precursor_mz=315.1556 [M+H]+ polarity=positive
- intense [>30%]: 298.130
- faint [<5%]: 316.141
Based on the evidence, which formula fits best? C15H18N6O2. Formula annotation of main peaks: 298.130 C15H16N5O2+. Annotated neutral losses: H3N (ammonia) to 298.130. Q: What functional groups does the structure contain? amide; aniline nitrogen; benzene ring; piperazine. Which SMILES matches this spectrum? C1CN(C(=O)c2cnnn2C)CCN1c1ccc(C(N)=O)cc1. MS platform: Orbitrap ID-X. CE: 15% (normalized).
